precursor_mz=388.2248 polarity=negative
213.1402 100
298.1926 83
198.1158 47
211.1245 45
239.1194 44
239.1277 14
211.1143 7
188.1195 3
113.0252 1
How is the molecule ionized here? [M+HCOO]-
Write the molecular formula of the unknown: C20H29N3O2
Major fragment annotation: 298.1926 C18H24N3O-, 213.1402 C14H17N2-, 211.1245 C14H15N2-
Propose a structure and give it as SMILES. CCN(CC(C)O)C(=O)Cn1c(C2CCCCC2)nc2ccccc21
Instrument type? Bruker timsTOF Pro 2
Collision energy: 40 eV
CCS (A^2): 208.1
